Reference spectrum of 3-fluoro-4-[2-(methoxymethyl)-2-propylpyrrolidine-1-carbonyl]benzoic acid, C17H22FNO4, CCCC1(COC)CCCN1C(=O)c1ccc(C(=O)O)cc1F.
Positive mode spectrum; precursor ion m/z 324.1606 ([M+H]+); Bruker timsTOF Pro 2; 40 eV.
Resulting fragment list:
Peak m/z | 184.041 | 167.015 | 139.020 | 109.101 | 83.029 | 81.070 | 67.054
height | 2 | 100 | 2 | 8 | 2 | 3 | 6
annotation | C8H7FNO3+ | C8H4FO3+ | C7H4FO2+ | C8H13+ | - | C6H9+ | C5H7+
